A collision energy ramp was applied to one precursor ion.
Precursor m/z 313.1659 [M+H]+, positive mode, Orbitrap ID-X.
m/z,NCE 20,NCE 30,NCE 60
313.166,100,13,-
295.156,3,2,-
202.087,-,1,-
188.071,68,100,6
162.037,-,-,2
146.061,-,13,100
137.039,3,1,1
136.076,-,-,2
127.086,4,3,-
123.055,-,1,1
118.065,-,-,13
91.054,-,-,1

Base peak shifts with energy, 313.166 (C17H21N4O2+) first, then 146.061 (C9H8NO+) at the top of the ramp.
{"fragments": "188.071 C11H10NO2+, 146.061 C9H8NO+, 118.065 C8H8N+", "formula": "C17H20N4O2", "smiles": "CC(=O)N1CCc2cc(C(=O)Nc3c(C)c(C)nn3C)ccc21"}
